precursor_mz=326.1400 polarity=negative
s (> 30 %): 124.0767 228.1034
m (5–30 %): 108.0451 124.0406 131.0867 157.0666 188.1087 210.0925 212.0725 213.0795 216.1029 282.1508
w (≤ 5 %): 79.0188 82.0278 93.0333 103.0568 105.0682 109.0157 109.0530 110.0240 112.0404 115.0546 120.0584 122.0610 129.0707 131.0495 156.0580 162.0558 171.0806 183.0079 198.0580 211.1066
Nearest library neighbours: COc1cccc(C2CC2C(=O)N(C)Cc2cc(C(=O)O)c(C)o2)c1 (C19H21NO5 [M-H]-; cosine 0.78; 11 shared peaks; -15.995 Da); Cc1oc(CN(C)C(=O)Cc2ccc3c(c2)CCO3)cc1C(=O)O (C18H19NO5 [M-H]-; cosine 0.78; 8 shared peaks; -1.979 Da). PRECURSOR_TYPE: [M-H]-. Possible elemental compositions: C10H23FN5O4P (+0.3 ppm), C19H21NO4 (+0.7 ppm), C12H18F5N5 (-2.9 ppm), C9H23Cl2N9 (+5.9 ppm), C9H20ClF2N9 (-7.8 ppm); 40 CHNOPSFCl formulas within 10 ppm. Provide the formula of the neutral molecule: C19H21NO4. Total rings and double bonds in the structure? 10. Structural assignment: C1C(C(=O)N(C)Cc2cc(C(=O)O)c(C)o2)C1c1ccccc1C. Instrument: Bruker timsTOF Pro 2. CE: 40 eV. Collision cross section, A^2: 196.0.
